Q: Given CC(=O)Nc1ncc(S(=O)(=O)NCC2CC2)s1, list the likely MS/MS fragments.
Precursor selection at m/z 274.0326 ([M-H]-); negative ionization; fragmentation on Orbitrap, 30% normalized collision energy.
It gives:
63.9620 53
64.9698 133
95.9783 77
113.9888 100
114.9967 28
134.0275 999
138.9965 796
141.0123 42
155.9993 361
168.0594 73
274.0320 131
